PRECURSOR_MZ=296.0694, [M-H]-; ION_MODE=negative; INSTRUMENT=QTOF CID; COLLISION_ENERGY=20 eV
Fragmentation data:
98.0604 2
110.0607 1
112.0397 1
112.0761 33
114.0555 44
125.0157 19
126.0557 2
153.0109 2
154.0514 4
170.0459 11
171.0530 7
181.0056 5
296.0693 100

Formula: C14H16ClNO4
Smiles: O=C(O)C1CCCN1C(=O)COCc1ccccc1Cl
Name: (2R)-1-{2-[(2-chlorophenyl)methoxy]acetyl}pyrrolidine-2-carboxylic acid
